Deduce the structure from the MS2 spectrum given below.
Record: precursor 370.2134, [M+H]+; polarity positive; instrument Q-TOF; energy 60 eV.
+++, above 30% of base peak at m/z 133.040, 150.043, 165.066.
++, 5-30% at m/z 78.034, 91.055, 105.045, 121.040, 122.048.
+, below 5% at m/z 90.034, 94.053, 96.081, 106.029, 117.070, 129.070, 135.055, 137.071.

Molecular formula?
C21H27N3O3
Which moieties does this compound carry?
alcohol, methoxy, urea, benzene ring, pyridine, piperidine
Annotated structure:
COc1ccc(NC(=O)N2CCCC(CO)(Cc3ccccc3)C2)c(C)n1
